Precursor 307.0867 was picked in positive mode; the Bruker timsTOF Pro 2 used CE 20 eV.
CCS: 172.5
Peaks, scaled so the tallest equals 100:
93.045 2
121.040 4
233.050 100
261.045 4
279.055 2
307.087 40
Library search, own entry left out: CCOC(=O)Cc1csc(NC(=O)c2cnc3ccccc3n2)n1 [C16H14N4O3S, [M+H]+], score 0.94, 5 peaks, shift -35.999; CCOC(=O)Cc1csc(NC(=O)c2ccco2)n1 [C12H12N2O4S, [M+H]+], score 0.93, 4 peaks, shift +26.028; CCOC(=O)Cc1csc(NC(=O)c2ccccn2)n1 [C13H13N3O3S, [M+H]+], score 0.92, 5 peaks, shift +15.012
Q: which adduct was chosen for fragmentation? [M+H]+
Candidate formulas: C14H20Cl2O3 (+1.5 ppm), C13H14N4O3S (+2.5 ppm), C12H19ClN2O3S (-3.5 ppm), C7H19ClN4O5S (+9.7 ppm); 64 CHNOPSFCl formulas within 10 ppm
State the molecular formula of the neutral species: C13H14N4O3S
Major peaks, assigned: 261.045 C11H9N4O2S+, 233.050 C10H9N4OS+, 121.040 C6H5N2O+
Best-matching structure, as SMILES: CCOC(=O)Cc1csc(NC(=O)c2cnc(C)cn2)n1
